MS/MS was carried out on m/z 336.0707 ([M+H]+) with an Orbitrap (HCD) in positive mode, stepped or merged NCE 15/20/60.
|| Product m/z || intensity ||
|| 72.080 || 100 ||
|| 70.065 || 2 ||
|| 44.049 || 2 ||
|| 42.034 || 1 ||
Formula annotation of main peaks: 72.080 C4H10N+
If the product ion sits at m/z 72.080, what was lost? C11H9BrN2O
Candidate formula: C15H18BrN3O
Number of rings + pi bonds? 8
Identify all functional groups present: tertiary amine; benzene ring; aryl bromide
SMILES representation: CC(c1nc(C2(c3ccccc3Br)CC2)no1)N(C)C
